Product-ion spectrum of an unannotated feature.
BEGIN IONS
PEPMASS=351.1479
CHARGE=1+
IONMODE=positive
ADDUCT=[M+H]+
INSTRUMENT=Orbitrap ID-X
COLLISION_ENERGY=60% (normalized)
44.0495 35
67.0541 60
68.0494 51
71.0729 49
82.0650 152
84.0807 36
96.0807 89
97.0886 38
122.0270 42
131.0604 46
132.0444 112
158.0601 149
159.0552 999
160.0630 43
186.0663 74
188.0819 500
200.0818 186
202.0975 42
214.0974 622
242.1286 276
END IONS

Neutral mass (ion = [M+H]+): 351.1479 - 1.0073 = 350.1406 Da.
Formula: C16H22N4O3S, -1.8 ppm, RDBE 8 (one of 34 candidates at 5 ppm).
What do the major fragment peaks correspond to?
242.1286 C14H16N3O+, loss of C2H7NO2S
214.0974 C12H12N3O+, loss of C4H11NO2S
200.0818 C11H10N3O+, loss of C5H13NO2S
188.0819 C10H10N3O+, loss of C6H13NO2S
159.0552 C9H7N2O+, loss of C7H16N2O2S
96.0807 C6H10N+, loss of C10H13N3O3S
82.0650 C5H8N+, loss of C11H15N3O3S
Assigned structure Cn1c(N2CCCC(N(C)S(C)(=O)=O)C2)nc2ccccc2c1=O; molecular formula C16H22N4O3S.
